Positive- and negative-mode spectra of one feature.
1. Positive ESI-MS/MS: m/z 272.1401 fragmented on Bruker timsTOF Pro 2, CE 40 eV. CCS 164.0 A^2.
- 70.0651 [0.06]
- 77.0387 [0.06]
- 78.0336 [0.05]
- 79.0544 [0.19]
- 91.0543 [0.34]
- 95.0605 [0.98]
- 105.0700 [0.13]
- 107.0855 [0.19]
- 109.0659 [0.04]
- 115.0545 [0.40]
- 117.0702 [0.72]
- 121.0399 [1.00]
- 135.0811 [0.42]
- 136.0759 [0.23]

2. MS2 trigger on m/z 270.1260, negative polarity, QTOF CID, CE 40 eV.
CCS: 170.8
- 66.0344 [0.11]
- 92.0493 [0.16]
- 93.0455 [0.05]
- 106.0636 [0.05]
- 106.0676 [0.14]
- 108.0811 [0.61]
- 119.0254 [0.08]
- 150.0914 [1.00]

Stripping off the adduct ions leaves 271.1328 from 272.1401 as [M+H]+, 271.1333 from 270.1260 as [M-H]-.
1. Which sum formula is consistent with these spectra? C15H17N3O2
2. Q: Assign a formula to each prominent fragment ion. from the [M-H]- precursor, 150.0914 C9H12NO-, 108.0811 C7H10N-, 106.0676 C7H8N-, 92.0493 C6H6N-, 66.0344 C4H4N-
3. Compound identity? 2-(5-methylfuran-2-yl)-N-(pyridin-4-yl)pyrrolidine-1-carboxamide
4. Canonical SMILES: Cc1ccc(C2CCCN2C(=O)Nc2ccncc2)o1
